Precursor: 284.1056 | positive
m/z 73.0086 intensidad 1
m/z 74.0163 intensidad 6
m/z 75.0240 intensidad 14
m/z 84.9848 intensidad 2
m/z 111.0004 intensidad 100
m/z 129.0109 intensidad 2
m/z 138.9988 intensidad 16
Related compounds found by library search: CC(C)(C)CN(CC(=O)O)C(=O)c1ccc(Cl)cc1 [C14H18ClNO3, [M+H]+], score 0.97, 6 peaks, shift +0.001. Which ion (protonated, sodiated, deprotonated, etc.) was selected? [M+H]+. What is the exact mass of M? 283.0975. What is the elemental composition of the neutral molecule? C14H18ClNO3. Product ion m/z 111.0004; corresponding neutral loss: C8H15NO3. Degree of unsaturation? 6. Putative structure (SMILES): CC(C)(C)CN(CC(=O)O)C(=O)c1cccc(Cl)c1. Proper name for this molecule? 2-[1-(3-chlorophenyl)-N-(2,2-dimethylpropyl)formamido]acetic acid. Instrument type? Bruker timsTOF Pro 2. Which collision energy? 60 eV. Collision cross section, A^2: 164.2.
